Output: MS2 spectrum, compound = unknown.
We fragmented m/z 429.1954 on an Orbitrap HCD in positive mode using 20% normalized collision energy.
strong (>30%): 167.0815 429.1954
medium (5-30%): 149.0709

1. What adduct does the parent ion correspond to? [M+H]+
2. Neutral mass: 428.1882
3. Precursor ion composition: C22H29N4O3S+
4. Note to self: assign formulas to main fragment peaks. 149.0709 C8H9N2O+
5. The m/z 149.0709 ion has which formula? C8H9N2O+
6. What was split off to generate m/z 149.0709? C14H20N2O2S
7. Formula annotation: C22H28N4O3S
8. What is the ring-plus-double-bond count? 11
9. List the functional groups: amide, sulfonamide, benzene ring, piperazine, pyrazole
10. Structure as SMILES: O=C(c1cc2n(n1)CCCC2)N1CCN(S(=O)(=O)c2ccc3c(c2)CCCC3)CC1
